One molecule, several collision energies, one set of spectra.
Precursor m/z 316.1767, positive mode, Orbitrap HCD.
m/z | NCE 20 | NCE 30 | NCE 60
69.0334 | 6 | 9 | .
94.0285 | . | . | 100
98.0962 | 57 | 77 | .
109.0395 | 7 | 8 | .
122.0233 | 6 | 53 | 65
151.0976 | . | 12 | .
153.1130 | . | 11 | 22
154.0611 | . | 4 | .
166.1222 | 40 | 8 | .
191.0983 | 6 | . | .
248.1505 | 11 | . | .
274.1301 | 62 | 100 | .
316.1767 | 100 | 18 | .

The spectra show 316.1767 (C16H22N5O2+) as the strongest signal at low energy, with 94.0285 (C5H4NO+) taking its place at high energy.
- What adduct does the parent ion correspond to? [M+H]+
- Give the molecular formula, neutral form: C16H21N5O2
- Compound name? 5-{4-[4-(propan-2-yl)-4H-1,2,4-triazol-3-yl]piperidine-1-carbonyl}pyridin-3-ol
- Which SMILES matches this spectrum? CC(C)n1cnnc1C1CCN(C(=O)c2cncc(O)c2)CC1
